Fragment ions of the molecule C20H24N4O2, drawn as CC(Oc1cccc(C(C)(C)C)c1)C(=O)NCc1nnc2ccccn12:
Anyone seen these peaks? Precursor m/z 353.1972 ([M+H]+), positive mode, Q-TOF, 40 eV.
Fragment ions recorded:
94.053:43;120.056:229;132.056:685;146.072:532;147.067:999;147.080:211;149.083:226;173.059:52;175.099:76;177.128:51;203.093:86;204.101:140
